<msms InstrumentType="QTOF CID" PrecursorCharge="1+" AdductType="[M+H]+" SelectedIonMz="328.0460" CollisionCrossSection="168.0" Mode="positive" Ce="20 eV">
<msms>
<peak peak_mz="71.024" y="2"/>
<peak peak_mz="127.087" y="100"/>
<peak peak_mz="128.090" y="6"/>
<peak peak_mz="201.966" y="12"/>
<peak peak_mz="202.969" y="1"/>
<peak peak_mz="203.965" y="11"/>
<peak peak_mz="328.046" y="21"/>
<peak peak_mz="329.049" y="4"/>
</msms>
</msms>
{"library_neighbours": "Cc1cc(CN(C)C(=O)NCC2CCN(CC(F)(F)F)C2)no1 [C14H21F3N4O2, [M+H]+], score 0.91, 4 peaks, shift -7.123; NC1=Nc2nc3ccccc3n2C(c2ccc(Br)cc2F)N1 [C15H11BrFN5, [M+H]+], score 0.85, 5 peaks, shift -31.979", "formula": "C13H15BrFN3O", "fragments": "201.966 C7H6BrFN+, 127.087 C6H11N2O+", "smiles": "CC(C)(C)c1nnc(CNc2cc(F)cc(Br)c2)o1"}
